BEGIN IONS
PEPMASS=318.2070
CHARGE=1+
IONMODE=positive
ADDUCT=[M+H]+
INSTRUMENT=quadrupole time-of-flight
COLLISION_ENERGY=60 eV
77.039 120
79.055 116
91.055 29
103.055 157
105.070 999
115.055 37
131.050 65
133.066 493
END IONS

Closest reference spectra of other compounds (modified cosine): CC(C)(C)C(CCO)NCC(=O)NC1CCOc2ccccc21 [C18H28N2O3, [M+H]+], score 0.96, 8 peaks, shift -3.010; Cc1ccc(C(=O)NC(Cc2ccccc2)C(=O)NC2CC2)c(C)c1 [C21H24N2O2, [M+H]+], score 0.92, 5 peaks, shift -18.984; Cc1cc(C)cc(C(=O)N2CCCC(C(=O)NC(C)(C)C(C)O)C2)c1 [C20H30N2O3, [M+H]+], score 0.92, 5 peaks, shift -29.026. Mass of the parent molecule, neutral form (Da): 317.1991. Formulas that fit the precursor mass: C19H27NO3 (+2.0 ppm), C17H29F2NS (+2.7 ppm), C17H24FN5 (-5.8 ppm), C16H31NO3S (-8.6 ppm), C14H25F2N5O (-9.4 ppm); 13 CHNOPSFCl formulas within 10 ppm. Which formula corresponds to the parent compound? C19H27NO3. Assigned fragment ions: 133.066 C9H9O+, 105.070 C8H9+, 103.055 C8H7+, 79.055 C6H7+, 77.039 C6H5+. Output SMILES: c1ccc2c(c1)OCCC2CC(=O)N(C(C)C)C1CCOCC1. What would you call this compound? 2-(3,4-dihydro-2H-1-benzopyran-4-yl)-N-(oxan-4-yl)-N-(propan-2-yl)acetamide.
